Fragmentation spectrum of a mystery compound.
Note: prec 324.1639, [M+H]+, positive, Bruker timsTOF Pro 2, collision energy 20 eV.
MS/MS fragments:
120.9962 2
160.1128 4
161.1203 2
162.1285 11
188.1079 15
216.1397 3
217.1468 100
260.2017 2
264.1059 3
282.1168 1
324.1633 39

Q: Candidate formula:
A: C17H25NO3S
Q: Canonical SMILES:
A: CCc1cccc2c1N(C(=O)C(C)S(=O)(=O)C(C)C)CCC2
